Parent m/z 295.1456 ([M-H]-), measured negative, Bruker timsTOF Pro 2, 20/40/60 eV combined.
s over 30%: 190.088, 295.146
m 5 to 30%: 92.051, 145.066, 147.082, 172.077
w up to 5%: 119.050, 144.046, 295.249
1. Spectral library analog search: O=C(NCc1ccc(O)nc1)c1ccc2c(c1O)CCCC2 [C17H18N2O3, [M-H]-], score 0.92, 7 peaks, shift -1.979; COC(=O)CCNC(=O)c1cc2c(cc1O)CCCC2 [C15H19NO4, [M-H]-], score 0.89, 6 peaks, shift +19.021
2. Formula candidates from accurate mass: C18H20N2O2 (+1.3 ppm), C12H25ClN2O4 (+8.8 ppm), C11H25N2O5P (+9.3 ppm); 24 CHNOPSFCl formulas within 10 ppm
3. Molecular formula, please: C18H20N2O2
4. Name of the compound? 1-hydroxy-N-[2-(pyridin-3-yl)ethyl]-5,6,7,8-tetrahydronaphthalene-2-carboxamide
5. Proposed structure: O=C(NCCc1cccnc1)c1ccc2c(c1O)CCCC2
